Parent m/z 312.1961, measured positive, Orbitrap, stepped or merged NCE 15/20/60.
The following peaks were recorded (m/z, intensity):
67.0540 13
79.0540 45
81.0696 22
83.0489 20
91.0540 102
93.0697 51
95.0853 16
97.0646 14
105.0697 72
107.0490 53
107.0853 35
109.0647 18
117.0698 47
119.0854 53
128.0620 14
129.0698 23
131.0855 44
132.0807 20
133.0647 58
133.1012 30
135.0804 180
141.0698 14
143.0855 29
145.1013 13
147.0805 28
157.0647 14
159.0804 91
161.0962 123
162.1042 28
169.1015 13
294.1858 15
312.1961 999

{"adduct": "[M+H]+", "neutral_mass": "311.1885", "candidate_formulas": "C20H25NO2 (+0.9 ppm), C13H25N7S (-1.3 ppm), C15H28F3NS (-2.0 ppm), C10H26FN7OS (-4.9 ppm); 11 CHNOPSFCl formulas within 5 ppm", "formula": "C20H25NO2", "class": "Oxosteroids", "groups": "ketone, alcohol, nitrile, steroid-type tetracycle", "smiles": "CC12CCC3=C4CCC(=O)C=C4CCC3C1CCC2(O)CC#N", "name": "Dienogest"}
